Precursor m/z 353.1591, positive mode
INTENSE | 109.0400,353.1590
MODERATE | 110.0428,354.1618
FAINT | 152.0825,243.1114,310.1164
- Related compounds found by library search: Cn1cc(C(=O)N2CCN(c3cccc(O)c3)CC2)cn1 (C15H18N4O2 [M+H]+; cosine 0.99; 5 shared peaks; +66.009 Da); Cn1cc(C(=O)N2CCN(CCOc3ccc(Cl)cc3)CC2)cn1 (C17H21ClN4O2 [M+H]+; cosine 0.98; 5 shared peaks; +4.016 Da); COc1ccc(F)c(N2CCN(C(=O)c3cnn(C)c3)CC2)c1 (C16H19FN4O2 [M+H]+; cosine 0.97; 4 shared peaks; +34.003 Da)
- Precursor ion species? [M+H]+
- Which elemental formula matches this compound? C17H19F3N4O
- Fragment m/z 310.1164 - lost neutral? C2H5N
- Structural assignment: Cn1cc(C(=O)N2CCN(Cc3ccc(C(F)(F)F)cc3)CC2)cn1
- Name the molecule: 1-(1-methyl-1H-pyrazole-4-carbonyl)-4-{[4-(trifluoromethyl)phenyl]methyl}piperazine
- MS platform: Bruker timsTOF Pro 2
- Collision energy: 20 eV
- Collision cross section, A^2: 187.0
